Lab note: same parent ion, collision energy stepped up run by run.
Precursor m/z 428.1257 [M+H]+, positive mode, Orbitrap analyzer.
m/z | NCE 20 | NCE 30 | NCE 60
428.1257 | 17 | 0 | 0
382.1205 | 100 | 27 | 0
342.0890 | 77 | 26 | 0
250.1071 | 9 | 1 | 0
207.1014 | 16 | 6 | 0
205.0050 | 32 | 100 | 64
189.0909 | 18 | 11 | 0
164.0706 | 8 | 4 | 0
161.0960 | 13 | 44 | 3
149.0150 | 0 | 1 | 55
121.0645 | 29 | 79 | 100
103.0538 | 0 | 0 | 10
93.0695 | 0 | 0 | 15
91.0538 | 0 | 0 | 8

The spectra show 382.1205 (C22H21ClNO3+) as the strongest signal at low energy, with 121.0645 (C8H9O+) taking its place at high energy.
1. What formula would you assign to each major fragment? 382.1205 C22H21ClNO3+; 342.0890 C19H17ClNO3+; 207.1014 C12H15O3+; 205.0050 C11H6ClO2+; 189.0909 C12H13O2+; 161.0960 C11H13O+; 149.0150 C9H6Cl+; 121.0645 C8H9O+
2. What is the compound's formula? C23H22ClNO5
3. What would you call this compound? 2-[4-(2-{[5-(4-chlorophenyl)-2-furoyl]amino}ethyl)phenoxy]-2-methylpropanoic acid
4. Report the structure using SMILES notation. CC(C)(Oc1ccc(CCNC(=O)c2ccc(-c3ccc(Cl)cc3)o2)cc1)C(=O)O
